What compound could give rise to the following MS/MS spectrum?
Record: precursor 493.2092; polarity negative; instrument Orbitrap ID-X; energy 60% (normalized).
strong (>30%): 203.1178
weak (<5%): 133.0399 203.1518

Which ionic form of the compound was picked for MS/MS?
[M+HCOO]-
Formula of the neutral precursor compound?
C25H28N4O4
SMILES:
c1cc(NC(=O)CCCc2nc(-c3ccccc3OC)no2)ccc1C(=O)N1CCCCC1
